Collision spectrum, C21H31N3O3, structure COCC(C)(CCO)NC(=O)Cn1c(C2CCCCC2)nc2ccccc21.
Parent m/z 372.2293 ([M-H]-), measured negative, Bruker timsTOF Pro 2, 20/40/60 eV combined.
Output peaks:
149.0873 58
197.1066 999 C13H13N2-
199.0303 63
